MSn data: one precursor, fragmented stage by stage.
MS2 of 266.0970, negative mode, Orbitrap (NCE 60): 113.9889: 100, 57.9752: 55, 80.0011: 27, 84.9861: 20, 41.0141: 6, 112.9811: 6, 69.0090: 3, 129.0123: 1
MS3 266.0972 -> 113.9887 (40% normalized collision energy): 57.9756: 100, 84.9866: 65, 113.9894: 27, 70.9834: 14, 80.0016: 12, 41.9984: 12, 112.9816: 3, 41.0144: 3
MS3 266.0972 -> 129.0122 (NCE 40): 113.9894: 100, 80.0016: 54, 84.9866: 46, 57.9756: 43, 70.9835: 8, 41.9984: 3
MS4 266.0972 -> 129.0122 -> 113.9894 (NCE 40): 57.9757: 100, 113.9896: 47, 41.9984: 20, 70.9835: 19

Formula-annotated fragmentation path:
C12H16N3O2S- -(C9H14NO)-> C3H2N2OS-
C12H16N3O2S- -(C8H11NO)-> C4H5N2OS- -(CH3)-> C3H2N2OS-
Adduct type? [M-H]-
What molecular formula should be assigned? C12H17N3O2S
Structure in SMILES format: COc1cnc(NC(=O)NCC2CC=CCC2)s1
Name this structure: 1-[(cyclohex-3-en-1-yl)methyl]-3-(5-methoxy-1,3-thiazol-2-yl)urea
